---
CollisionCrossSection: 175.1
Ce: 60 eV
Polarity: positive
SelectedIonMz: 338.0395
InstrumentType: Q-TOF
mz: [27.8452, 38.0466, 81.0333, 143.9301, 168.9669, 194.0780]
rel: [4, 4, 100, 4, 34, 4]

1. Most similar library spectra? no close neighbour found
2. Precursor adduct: [M+H-NH3]+
3. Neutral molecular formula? C15H19BrN2O3
4. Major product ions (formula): 168.9669 C7H6Br+; 81.0333 C5H5O+
5. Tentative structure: c1(Br)cc(C)cc(C(=O)N2CCCC2(COC)C(N)=O)c1
